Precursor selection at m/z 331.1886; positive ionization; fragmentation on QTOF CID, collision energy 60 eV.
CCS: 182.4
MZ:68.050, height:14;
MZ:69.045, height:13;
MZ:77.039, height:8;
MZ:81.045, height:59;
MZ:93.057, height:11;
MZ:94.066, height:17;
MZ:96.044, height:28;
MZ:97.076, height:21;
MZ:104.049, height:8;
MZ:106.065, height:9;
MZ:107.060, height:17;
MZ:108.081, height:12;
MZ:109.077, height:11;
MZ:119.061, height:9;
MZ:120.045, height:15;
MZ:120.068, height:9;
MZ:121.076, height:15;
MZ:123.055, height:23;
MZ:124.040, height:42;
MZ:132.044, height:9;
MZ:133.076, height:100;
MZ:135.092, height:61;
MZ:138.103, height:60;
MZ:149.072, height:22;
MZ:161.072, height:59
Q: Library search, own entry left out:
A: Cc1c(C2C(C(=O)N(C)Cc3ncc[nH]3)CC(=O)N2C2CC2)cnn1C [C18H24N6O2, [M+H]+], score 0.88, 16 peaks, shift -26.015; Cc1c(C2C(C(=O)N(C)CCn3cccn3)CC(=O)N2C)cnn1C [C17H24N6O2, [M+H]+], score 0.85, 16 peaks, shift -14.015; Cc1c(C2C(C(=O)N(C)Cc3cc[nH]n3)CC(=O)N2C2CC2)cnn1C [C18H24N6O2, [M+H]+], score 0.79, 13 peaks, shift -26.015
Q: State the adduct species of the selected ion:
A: [M+H]+
Q: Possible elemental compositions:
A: C8H24ClFN10O (+1.9 ppm), C16H22N6O2 (+2.7 ppm), C13H28F2N2O3S (+7.4 ppm); 37 CHNOPSFCl formulas within 10 ppm
Q: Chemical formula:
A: C16H22N6O2
Q: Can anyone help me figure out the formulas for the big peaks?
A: 138.103 C7H12N3+; 135.092 C8H11N2+; 133.076 C8H9N2+
Q: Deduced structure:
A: Cc1c(C2C(C(=O)N(C)Cc3ncc[nH]3)CC(=O)N2C)cnn1C
